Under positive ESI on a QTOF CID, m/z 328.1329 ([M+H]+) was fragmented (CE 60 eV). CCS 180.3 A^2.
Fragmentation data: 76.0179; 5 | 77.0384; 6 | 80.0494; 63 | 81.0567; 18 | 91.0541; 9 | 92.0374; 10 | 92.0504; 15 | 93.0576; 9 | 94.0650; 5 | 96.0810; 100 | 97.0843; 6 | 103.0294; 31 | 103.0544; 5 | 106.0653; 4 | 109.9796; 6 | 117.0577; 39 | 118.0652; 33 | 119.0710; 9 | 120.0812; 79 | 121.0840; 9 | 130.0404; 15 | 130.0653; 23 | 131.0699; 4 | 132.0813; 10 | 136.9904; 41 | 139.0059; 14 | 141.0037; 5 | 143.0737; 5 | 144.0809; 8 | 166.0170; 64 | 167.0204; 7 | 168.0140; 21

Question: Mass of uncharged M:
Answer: 327.1251
Question: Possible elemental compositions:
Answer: C17H18ClN5 (+1.7 ppm), C11H20ClF2N5O2 (-5.3 ppm), C13H24F2NO2PS (+7.0 ppm), C17H23ClFNS (+9.9 ppm); 50 CHNOPSFCl formulas within 10 ppm
Question: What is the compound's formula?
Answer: C17H18ClN5
Question: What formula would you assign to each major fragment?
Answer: 166.0170 C7H5ClN3+, 136.9904 C6H2ClN2+, 120.0812 C8H10N+, 118.0652 C8H8N+, 117.0577 C8H7N+, 103.0294 C6H3N2+, 96.0810 C6H10N+, 80.0494 C5H6N+
Question: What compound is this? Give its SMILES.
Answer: CN1CCC(CNc2ncc(C#N)cc2Cl)C1c1cccnc1
Question: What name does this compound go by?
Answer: 5-chloro-6-({[(2R,3S)-1-methyl-2-(pyridin-3-yl)pyrrolidin-3-yl]methyl}amino)pyridine-3-carbonitrile
